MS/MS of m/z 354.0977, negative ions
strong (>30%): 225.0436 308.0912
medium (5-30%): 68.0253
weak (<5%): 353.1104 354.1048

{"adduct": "[M+HCOO]-", "formula": "C13H16ClN5O2", "rdbe": "8", "smiles": "Cn1cc(Cl)cc1C(=O)N1CCC(O)(Cn2ccnn2)C1", "instrument": "Bruker timsTOF Pro 2", "collision_energy": "20 eV", "ccs": "177.8"}
